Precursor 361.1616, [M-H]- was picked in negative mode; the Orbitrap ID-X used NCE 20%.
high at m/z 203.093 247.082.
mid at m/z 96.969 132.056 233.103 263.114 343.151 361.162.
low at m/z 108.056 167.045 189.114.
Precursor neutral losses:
H2O (water) to 343.151
Neutral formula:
C16H22N6O4
Structural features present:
amide; lactam; pyrrolidine; imidazole
Common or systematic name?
protirelin
Predicted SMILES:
NC(=O)C1CCCN1C(=O)C(Cc1cnc[nH]1)NC(=O)C1CCC(=O)N1
